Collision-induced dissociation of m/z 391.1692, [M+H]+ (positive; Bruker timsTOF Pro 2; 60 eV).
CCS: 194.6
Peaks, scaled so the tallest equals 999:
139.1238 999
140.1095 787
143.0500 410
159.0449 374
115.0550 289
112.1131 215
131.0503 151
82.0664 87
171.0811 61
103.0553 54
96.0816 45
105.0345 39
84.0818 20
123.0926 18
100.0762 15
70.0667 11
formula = C20H26N2O4S
smiles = C1(=O)CCCCN1C(C)CNS(=O)(=O)c1ccc(OCC)c2ccccc12
